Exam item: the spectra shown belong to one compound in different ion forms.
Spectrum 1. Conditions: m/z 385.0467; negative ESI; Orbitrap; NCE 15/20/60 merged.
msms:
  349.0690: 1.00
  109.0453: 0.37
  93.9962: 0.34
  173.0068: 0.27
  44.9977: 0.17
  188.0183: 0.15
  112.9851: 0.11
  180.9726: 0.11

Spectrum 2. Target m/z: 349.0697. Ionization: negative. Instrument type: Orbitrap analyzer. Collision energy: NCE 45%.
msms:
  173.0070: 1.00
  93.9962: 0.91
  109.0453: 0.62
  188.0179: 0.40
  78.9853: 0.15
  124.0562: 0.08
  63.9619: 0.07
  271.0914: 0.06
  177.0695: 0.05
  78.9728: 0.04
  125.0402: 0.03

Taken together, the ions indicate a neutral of 350.0773 from 385.0467 as [M+Cl]-, 350.0770 from 349.0697 as [M-H]-.
1. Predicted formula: C13H19FN2O4S2
2. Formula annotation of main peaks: from the [M+Cl]- precursor, 349.0690 C13H18FN2O4S2-, 188.0183 C7H7FNO2S-, 109.0453 C7H6F-, 93.9962 CH4NO2S-
3. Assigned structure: O=S(=O)(c1ccc(C)c(F)c1)N1CCCC(NS(C)(=O)=O)C1
